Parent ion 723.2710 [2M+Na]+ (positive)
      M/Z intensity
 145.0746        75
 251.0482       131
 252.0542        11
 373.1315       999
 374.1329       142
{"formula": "C16H22N4O3S", "fragments": "145.0746 C7H10N2Na+", "smiles": "CSc1nc(C)c(CCC(=O)OCCc2c(C)n[nH]c2C)c(=O)[nH]1", "instrument": "Bruker timsTOF Pro 2", "collision_energy": "20/40/60 eV combined", "ccs": "248.4"}
